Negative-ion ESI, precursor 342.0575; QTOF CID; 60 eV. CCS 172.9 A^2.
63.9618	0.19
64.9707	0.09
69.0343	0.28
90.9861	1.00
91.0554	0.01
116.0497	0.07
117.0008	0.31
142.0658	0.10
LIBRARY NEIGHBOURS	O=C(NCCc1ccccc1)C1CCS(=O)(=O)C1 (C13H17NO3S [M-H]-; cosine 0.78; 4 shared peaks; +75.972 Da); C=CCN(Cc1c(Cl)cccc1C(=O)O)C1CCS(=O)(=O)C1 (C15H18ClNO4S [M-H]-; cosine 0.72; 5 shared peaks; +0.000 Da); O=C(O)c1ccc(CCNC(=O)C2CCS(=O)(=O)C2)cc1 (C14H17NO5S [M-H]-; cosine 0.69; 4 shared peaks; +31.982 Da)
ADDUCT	[M-H]-
NEUTRAL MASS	343.0645
CANDIDATE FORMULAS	C15H18ClNO4S (+0.8 ppm), C11H16F3N3O2S2 (+3.4 ppm), C8H12F3N7O3S (-7.8 ppm), C11H14N5O6P (-9.9 ppm); 100 CHNOPSFCl formulas within 10 ppm
FORMULA	C15H18ClNO4S
FRAGMENTS	142.0658 C10H8N-; 117.0008 C4H5O2S-; 90.9861 C2H3O2S-; 64.9707 HO2S-; 63.9618 O2S-
SMILES	C1(N(Cc2c(Cl)cccc2C(=O)O)C2CCS(=O)(=O)C2)CC1
